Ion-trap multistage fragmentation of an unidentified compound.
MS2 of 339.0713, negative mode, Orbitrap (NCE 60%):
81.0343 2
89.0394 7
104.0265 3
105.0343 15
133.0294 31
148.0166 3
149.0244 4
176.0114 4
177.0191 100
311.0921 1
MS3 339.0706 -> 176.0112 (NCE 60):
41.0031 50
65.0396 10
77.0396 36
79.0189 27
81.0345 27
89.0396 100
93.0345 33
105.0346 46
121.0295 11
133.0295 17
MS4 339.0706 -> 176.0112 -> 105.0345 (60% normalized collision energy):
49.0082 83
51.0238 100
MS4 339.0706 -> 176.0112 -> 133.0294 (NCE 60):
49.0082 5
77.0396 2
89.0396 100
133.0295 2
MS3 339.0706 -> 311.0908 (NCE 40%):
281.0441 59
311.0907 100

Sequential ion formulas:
C15H15O9- -(C6H11O5)-> C9H4O4-
ADDUCT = [M-H]-
FORMULA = C15H16O9
NP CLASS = Shikimates and Phenylpropanoids; Coumarins; Simple coumarins
NAME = Esculin
SMILES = O=c1ccc2cc(OC3OC(CO)C(O)C(O)C3O)c(O)cc2o1
